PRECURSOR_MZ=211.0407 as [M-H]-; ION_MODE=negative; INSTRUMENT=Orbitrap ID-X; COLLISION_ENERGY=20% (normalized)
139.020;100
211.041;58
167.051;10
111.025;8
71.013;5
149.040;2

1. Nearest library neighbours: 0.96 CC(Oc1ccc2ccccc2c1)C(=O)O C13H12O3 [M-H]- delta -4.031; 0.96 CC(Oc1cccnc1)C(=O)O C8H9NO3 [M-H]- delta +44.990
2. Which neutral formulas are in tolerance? C8H11F3OS (-1.4 ppm), C5H10ClFN4O2 (+1.6 ppm), C10H9FO4 (-2.4 ppm); 8 CHNOPSFCl formulas within 5 ppm
3. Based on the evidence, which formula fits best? C10H9FO4
4. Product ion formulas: 167.051 C9H8FO2-; 139.020 C7H4FO2-; 111.025 C6H4FO-; 71.013 C3H3O2-
5. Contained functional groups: carboxylic acid, alcohol, benzene ring, aryl fluoride
6. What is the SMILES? O=C(O)C1CC(O)c2cc(F)ccc2O1
